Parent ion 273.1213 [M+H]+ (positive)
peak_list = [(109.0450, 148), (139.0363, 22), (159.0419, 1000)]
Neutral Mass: 272.1136
Candidate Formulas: C13H15F3N2O (+1.4 ppm), C11H20N4S2 (+4.0 ppm), C11H20F3O2P (-4.7 ppm), C8H18F2N4O2S (+8.0 ppm); 25 CHNOPSFCl formulas within 10 ppm
Formula: C13H15F3N2O
Smiles: O=C(NCc1ccc(C(F)(F)F)cc1)NCC1CC1
Instrument: Bruker timsTOF Pro 2
Collision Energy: 40 eV
Ccs: 160.5
